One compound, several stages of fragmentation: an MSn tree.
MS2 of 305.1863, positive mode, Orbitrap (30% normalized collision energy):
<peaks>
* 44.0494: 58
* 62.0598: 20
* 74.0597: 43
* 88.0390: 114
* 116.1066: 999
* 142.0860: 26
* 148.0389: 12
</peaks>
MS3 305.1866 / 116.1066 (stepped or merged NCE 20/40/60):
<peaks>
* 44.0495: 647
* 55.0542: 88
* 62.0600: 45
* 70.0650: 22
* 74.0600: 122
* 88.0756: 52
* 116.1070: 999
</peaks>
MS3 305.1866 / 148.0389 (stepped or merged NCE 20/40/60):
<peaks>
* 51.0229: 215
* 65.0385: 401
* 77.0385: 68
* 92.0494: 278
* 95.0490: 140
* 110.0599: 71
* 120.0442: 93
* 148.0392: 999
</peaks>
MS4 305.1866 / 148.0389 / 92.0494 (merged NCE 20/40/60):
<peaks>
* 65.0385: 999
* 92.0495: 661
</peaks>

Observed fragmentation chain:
C17H25N2O3+, minus C11H11NO2 gives C6H14NO+
C17H25N2O3+, minus C9H19NO gives C8H6NO2+, minus C2O2 gives C6H6N+
ADDUCT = [M+H]+
FORMULA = C17H24N2O3
SMILES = CC1CCOCCN1C(=O)Nc1cccc2c1OC(C)(C)C2
